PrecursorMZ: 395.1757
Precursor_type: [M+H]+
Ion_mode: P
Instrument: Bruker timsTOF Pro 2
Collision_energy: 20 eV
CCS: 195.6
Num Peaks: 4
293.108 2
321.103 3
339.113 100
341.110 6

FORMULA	C18H26N4O4S
SMILES	Cn1c(=O)c2c(SCC(=O)OC(C)(C)C)nc(C(C)(C)C)nc2n(C)c1=O
